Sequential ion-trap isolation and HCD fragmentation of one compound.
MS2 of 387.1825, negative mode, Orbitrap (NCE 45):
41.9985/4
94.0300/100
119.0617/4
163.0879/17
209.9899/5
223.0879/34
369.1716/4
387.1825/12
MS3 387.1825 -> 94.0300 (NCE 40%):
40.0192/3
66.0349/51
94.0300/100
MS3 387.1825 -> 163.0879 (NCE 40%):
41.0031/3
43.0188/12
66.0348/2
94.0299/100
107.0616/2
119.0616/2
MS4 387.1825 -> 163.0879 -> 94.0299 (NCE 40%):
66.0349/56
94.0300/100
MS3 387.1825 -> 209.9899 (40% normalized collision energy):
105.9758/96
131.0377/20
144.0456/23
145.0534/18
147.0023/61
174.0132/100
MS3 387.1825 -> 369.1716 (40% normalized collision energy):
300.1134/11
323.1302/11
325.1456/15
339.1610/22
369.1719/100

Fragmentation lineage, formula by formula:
C23H23N4O2- -(C14H12N2O)-> C9H11N2O-
C23H23N4O2- -(H2O)-> C23H21N4O-
{"adduct": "[M-H]-", "formula": "C23H24N4O2", "smiles": "Cc1ccc(Cc2ccccn2)cc1NC(=O)c1cncc(N2CCOCC2)c1"}
